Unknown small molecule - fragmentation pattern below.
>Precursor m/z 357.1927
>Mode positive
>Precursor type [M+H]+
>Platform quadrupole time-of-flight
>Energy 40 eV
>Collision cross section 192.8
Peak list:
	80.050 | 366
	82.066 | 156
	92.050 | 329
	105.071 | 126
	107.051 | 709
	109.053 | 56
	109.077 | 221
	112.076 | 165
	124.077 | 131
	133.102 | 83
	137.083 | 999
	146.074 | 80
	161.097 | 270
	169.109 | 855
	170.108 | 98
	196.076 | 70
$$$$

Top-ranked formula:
C19H24N4O3
Give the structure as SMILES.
C1C(OC)C(c2c[nH]nn2)CN1C(=O)Cc1cccc(OCC=CC)c1
